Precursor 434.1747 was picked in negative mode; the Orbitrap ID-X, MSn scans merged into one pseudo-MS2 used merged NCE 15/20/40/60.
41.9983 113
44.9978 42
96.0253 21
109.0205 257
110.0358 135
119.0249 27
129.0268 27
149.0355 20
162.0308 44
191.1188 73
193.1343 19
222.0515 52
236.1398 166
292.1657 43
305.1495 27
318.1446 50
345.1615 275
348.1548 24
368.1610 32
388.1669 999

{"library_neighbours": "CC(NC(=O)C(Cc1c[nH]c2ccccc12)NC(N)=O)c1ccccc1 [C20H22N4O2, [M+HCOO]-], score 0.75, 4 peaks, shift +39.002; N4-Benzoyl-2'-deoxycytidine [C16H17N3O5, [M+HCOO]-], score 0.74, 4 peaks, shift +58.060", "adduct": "[M+HCOO]-", "formula": "C17H25F2N3O5", "smiles": "CCCC(CCC)C(=O)Nc1ccn(C2OC(CO)C(O)C2(F)F)c(=O)n1"}
